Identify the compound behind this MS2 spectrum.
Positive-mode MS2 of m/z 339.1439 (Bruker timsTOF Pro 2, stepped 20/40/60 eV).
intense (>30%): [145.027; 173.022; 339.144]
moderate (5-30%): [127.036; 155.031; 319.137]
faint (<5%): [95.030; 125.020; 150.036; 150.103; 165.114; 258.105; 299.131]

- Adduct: [M+H]+
- Neutral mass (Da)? 338.1354
- Composition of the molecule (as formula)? C16H17F3N4O
- Top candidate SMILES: Cc1nc(C2CCCN(C(=O)c3ccc(F)c(C(F)F)c3)C2)n[nH]1
